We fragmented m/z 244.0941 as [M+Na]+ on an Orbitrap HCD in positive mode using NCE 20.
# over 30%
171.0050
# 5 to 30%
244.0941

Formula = C12H15NO3
Precursor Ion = C12H15NNaO3+
Smiles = O=C(NC(C)(C)C)c1ccccc1C(=O)O
